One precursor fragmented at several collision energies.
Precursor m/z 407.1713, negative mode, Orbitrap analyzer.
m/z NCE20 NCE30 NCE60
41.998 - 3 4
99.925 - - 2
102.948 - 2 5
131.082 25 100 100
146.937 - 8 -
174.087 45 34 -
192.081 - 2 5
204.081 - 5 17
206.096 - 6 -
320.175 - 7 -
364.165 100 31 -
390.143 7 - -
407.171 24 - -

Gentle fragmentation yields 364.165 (C21H22N3O3-) as the main ion, while stronger fragmentation makes 131.082 (C5H11N2O2-) the main ion.
1. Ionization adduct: [M-H]-
2. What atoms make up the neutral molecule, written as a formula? C22H24N4O4
3. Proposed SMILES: NC(=O)NCCCC(NC(=O)Cn1c(-c2ccccc2)cc2ccccc21)C(=O)O
4. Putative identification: EiM08-07336
